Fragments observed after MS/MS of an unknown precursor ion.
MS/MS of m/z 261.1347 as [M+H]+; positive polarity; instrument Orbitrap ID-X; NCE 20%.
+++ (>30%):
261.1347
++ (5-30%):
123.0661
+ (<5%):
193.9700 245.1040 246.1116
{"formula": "C13H16N4O2", "groups": "methoxy; benzene ring; pyrimidine", "smiles": "COc1ccc(Cc2cnc(N)nc2N)cc1OC", "name": "Diaveridine"}
